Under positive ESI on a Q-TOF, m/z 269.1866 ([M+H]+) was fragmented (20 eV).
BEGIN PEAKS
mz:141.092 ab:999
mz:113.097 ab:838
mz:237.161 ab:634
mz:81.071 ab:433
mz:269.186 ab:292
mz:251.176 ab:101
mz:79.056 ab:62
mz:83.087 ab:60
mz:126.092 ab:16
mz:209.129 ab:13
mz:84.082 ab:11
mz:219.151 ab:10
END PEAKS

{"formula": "C14H24N2O3", "fragments": "237.161 C13H21N2O2+; 141.092 C8H13O2+; 113.097 C7H13O+", "groups": "amide; lactam; methoxy", "smiles": "COCCC1(C(=O)NC2CCCCNC2=O)CCC1"}
